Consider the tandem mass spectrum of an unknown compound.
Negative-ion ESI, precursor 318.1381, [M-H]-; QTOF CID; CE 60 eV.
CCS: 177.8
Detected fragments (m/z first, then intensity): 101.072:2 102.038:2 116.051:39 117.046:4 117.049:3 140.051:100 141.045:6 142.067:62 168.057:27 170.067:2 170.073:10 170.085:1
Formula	C15H18FN5O2
Smiles	CC(=O)NCCNC(=O)Nc1ccnn1Cc1ccccc1F
